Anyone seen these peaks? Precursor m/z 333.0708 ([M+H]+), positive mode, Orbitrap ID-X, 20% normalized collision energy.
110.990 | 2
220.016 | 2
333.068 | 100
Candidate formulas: C9H13FN8OS2 (-0.8 ppm), C16H13FN2O3S (+1.3 ppm), C14H18FO4PS (-3.7 ppm); 47 CHNOPSFCl formulas within 5 ppm
Neutral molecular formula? C16H13FN2O3S
Give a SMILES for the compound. Cc1ccc(-c2noc(CS(=O)(=O)c3ccc(F)cc3)n2)cc1
